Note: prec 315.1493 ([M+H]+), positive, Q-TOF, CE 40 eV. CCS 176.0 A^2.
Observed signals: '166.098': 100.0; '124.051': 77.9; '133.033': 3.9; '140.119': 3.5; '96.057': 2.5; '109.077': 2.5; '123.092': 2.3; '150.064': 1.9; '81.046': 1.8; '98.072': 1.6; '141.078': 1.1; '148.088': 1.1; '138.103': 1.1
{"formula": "C13H22N4O3S", "fragments": "166.098 C8H12N3O+; 140.119 C7H14N3+; 133.033 C5H9O2S+; 124.051 C5H6N3O+", "rdbe": "5", "smiles": "CC(C)c1nn(C)cc1NC(=O)NC1(C)CCS(=O)(=O)C1"}
